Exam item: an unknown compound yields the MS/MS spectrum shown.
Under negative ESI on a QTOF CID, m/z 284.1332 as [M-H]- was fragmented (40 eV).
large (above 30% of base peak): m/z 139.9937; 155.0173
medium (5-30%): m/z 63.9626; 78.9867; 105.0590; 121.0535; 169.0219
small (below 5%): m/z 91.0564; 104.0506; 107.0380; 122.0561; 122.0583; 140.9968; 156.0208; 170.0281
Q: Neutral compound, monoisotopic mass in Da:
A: 285.1399
Q: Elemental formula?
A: C14H23NO3S
Q: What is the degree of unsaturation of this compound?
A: 4
Q: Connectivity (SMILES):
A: CCC(C)C(C)(O)CNc1ccc(S(C)(=O)=O)cc1
